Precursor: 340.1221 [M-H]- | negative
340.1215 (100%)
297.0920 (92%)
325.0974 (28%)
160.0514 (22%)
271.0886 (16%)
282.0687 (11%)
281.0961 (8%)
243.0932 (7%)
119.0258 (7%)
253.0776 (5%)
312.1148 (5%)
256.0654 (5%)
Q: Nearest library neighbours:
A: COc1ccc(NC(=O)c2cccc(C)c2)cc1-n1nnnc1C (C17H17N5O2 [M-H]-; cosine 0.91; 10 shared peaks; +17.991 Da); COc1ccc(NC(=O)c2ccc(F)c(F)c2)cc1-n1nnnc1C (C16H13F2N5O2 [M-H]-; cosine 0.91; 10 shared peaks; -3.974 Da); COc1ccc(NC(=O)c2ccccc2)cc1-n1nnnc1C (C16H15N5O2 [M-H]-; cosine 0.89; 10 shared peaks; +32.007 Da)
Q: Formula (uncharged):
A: C17H16FN5O2
Q: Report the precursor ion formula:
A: C17H15FN5O2-
Q: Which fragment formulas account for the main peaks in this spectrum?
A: 325.0974 C16H12FN5O2-; 160.0514 C8H6N3O-
Q: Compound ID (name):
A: 5-fluoro-N-[4-methoxy-3-(5-methyl-1H-1,2,3,4-tetrazol-1-yl)phenyl]-2-methylbenzamide
Q: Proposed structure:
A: COc1ccc(NC(=O)c2cc(F)ccc2C)cc1-n1nnnc1C
Q: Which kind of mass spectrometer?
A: Bruker timsTOF Pro 2
Q: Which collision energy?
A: 20 eV
Q: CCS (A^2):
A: 182.7
